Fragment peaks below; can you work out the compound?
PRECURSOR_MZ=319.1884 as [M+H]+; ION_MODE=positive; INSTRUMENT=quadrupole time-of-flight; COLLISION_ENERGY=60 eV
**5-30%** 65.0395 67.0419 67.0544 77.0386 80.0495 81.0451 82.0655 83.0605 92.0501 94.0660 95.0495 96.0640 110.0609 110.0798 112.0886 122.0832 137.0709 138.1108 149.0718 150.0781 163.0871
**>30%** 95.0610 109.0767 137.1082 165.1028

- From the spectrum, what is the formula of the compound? C15H22N6O2
- Molecular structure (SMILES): C(C)c1c(CC)n[nH]c(=O)c1CNC(=O)NCc1ccnn1C
